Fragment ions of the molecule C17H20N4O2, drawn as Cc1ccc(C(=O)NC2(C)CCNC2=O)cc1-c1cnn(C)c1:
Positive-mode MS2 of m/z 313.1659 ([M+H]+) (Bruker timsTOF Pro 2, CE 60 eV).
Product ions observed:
**above 30% of base peak** 103.055 [C8H7+] 115.055 127.055 130.066 [C9H8N+] 143.074 [C10H9N+] 144.081 [C10H10N+] 155.061 [C10H7N2+] 156.069 [C10H8N2+]
**5-30%** 77.039 [C6H5+] 91.055 [C7H7+] 102.047 [C8H6+] 117.071 128.050 129.058 [C9H7N+] 140.050 [C10H6N+] 142.066 [C10H8N+] 154.066 [C11H8N+] 169.077 [C11H9N2+] 170.084 [C11H10N2+] 171.093 [C11H11N2+]
